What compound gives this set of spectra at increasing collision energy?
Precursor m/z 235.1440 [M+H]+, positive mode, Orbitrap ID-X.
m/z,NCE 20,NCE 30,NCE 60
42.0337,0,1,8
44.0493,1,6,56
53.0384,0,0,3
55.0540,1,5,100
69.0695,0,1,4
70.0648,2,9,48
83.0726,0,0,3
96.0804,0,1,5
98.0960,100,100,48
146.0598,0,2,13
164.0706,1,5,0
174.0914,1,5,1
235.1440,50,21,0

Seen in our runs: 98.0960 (C6H12N+) tops the low-energy scan, 55.0540 (C4H7+) tops the high-energy scan.
Formula: C13H18N2O2. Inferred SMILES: CN1CCC(Nc2ccccc2C(=O)O)CC1.
